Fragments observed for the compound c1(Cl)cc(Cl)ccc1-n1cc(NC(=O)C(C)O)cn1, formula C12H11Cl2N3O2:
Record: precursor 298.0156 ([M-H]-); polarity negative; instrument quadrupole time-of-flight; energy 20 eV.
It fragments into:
major (30-100%): [198.984	226.979	298.016 [C12H10Cl2N3O2-]]
moderate (5-30%): [225.994 [C9H6Cl2N3-]]
minor (0-5%): [163.007	190.017 [C9H5ClN3-]	218.012 [C10H5ClN3O-]	253.989 [C10H6Cl2N3O-]	271.005]
